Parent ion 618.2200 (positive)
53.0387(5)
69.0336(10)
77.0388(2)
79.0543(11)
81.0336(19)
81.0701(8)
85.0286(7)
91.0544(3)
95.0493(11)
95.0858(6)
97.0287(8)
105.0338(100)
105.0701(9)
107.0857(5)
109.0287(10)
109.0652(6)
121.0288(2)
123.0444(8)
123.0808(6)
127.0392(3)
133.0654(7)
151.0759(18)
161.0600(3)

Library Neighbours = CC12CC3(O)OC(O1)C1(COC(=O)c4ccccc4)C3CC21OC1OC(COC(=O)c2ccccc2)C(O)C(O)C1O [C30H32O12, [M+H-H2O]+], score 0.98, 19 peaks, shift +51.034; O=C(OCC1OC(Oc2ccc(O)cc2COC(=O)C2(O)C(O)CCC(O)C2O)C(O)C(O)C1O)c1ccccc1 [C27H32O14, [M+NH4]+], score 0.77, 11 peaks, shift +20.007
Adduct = [M+NH4]+
Neutral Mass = 600.1843
Formula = C30H32O13
Fragments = 151.0759 C9H11O2+, 109.0287 C6H5O2+, 105.0701 C8H9+, 105.0338 C7H5O+, 95.0493 C6H7O+, 81.0336 C5H5O+, 79.0543 C6H7+, 69.0336 C4H5O+
Rdbe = 15
Np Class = Terpenoids > Monoterpenoids
Smiles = CC12CC3(O)OC(O1)C1(COC(=O)c4ccc(O)cc4)C3CC21OC1OC(COC(=O)c2ccccc2)C(O)C(O)C1O
Name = Benzoyloxypaeoniflorin
Main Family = Paeoniaceae
Instrument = Orbitrap ID-X
Collision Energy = 60% (normalized)
